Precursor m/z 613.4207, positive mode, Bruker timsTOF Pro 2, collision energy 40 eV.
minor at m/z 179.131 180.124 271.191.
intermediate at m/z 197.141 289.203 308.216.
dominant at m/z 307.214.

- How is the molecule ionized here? [2M+H]+
- Formula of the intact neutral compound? C16H26N4O2
- Which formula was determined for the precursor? C32H53N8O4+
- So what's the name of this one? N-{[(1R,2R,4S)-2-hydroxy-4-(4-methyl-4H-1,2,4-triazol-3-yl)cyclopentyl]methyl}cyclohexanecarboxamide
- Predicted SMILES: Cn1cnnc1C1CC(O)C(CNC(=O)C2CCCCC2)C1
